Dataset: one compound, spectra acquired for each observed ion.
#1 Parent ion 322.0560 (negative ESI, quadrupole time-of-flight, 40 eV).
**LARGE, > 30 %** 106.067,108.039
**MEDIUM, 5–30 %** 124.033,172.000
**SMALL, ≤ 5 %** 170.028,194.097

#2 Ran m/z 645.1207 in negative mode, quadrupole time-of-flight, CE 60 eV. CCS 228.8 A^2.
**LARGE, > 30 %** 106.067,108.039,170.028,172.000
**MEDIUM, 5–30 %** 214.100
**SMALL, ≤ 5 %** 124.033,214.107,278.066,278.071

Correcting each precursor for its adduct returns 323.0633 from 322.0560 as [M-H]-, 323.0640 from 645.1207 as [2M-H]-.
What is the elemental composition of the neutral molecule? C15H14FNO4S
Main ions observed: from the [2M-H]- precursor, 278.066 C14H13FNO2S-; 172.000 C7H5FO2S-; 170.028 C7H8NO2S-; 124.033 C7H5FO-
Suggested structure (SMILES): Cc1cc(F)c(S(=O)(=O)N(C)c2ccccc2)cc1C(=O)O
